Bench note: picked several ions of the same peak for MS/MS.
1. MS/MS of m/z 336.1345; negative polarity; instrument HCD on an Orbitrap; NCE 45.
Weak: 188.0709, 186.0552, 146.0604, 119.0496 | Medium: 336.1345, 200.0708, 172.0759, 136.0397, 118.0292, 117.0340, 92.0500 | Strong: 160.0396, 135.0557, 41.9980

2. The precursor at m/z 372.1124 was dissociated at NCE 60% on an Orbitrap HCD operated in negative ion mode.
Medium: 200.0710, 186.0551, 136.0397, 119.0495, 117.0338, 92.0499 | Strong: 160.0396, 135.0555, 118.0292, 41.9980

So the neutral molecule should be 337.1418 from 336.1345 as [M-H]-; 337.1430 from 372.1124 as [M+Cl]-.
FORMULA	C19H19N3O3
FRAGMENTS	from the [M+Cl]- precursor, 200.0710 C12H10NO2-; 186.0551 C11H8NO2-; 118.0292 C7H4NO-; 92.0499 C6H6N-; 41.9980 CNO-
SMILES	C(CCNc1cc(=O)oc2ccccc12)NC(=O)c1ccc(C)nc1
